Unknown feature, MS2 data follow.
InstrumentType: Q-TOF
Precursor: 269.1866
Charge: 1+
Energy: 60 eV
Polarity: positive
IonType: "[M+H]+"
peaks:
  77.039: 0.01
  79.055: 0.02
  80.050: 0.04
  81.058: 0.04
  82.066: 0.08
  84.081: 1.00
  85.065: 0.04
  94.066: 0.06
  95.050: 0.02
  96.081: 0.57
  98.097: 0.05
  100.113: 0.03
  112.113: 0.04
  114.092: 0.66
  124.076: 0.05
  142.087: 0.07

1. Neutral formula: C14H24N2O3
2. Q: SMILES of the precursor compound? CC1CCN(C(=O)CN2CCCC2(C)C(=O)O)CC1
